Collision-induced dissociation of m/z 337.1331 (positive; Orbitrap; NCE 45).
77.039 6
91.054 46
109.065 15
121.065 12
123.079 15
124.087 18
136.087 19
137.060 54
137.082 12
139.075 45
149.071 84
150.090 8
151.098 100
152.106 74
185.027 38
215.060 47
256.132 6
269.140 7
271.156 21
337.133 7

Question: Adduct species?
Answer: [M+H]+
Question: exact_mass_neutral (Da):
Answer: 336.1256
Question: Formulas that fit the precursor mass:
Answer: C15H20N4O3S (+0.6 ppm), C13H22F2N4S2 (+1.3 ppm), C15H18ClFN6 (-2.2 ppm); 32 CHNOPSFCl formulas within 5 ppm
Question: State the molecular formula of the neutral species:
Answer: C15H20N4O3S
Question: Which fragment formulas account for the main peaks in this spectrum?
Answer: 215.060 C7H11N4O2S+; 152.106 C7H12N4+; 151.098 C7H11N4+
Question: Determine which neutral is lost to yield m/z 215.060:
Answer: C8H10O
Question: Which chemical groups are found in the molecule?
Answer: methoxy; sulfonamide; benzene ring; pyrimidine
Question: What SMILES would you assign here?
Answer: COc1ccc(S(=O)(=O)NCc2nccc(N(C)C)n2)cc1C
